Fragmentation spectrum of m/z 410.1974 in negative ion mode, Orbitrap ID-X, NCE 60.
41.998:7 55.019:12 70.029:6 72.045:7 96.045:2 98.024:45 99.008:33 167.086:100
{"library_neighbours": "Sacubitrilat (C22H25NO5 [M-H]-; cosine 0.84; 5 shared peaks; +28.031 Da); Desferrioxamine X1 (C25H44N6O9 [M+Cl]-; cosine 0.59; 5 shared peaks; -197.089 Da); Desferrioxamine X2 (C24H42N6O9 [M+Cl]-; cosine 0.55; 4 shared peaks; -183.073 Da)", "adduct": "[M-H]-", "formula": "C24H29NO5", "fragments": "167.086 C13H11-, 99.008 C4H3O3-, 98.024 C4H4NO2-, 72.045 C3H6NO-, 55.019 C3H3O-", "diagnostic_ions": "41.998 = cyanate", "class": "Benzene and substituted derivatives / Biphenyls and derivatives", "smiles": "c1cccc(-c2ccc(CC(CC(C)C(=O)OCC)NC(=O)CCC(=O)O)cc2)c1", "name": "Sacubitril"}
